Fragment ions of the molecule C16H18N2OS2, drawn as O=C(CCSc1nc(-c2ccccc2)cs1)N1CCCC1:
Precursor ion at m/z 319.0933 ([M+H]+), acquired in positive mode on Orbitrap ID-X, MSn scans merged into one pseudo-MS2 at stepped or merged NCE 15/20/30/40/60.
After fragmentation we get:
55.0178; 19 C3H3O+
55.0541; 8 C4H7+
70.0650; 13 C4H8N+
72.0806; 15 C4H10N+
91.0541; 5
98.0598; 18 C5H8NO+
98.0962; 2 C6H12N+
126.0912; 100 C7H12NO+
194.0093; 10 C9H8NS2+
319.0933; 16 C16H19N2OS2+
